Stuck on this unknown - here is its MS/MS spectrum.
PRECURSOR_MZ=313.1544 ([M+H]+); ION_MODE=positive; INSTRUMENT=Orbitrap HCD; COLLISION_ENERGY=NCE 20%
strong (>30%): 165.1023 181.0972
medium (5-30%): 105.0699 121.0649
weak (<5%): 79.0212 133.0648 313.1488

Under [M+H]+, neutral M equals 313.1544 - 1.0073 = 312.1471 Da.
Got 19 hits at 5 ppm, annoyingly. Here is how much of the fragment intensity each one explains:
C18H20N2O3 -0.9 ppm, 99%
C12H21N6O2P +2.4 ppm, 99%
C11H17FN8O2 +4.1 ppm, 99%
C15H21FN2O4 -4.5 ppm, 99%
Candidate C18H20N2O3 preferred (-0.9 ppm, RDBE 10); candidates such as C12H21N6O2P achieve the same coverage only with more heteroatom kinds.
Main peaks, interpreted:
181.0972 C9H13N2O2+, loss of C9H8O
165.1023 C9H13N2O+, loss of C9H8O2
121.0649 C8H9O+, loss of C10H12N2O2; methoxybenzyl
105.0699 C8H9+, loss of C10H12N2O3
Each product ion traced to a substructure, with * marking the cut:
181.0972 *NNC(=O)Cc1ccc(OC)cc1
165.1023 *NNC(=O)CCc1ccccc1
121.0649 *Cc1ccc(OC)cc1
105.0699 *CCc1ccccc1
The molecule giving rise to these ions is COc1ccc(CC(=O)NNC(=O)CCc2ccccc2)cc1 (C18H20N2O3).
